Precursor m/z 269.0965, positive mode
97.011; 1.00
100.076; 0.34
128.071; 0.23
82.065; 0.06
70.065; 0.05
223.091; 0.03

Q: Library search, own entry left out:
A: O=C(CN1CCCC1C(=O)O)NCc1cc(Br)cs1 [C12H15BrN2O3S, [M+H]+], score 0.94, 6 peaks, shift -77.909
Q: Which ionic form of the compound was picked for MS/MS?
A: [M+H]+
Q: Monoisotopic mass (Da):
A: 268.0882
Q: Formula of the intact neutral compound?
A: C12H16N2O3S
Q: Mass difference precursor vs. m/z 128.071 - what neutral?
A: C6H7NOS
Q: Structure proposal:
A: O=C(CN1CCCC1C(=O)O)NCc1cccs1
Q: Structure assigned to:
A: 1-({[(thiophen-2-yl)methyl]carbamoyl}methyl)pyrrolidine-2-carboxylic acid
Q: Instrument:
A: Bruker timsTOF Pro 2
Q: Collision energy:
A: 40 eV
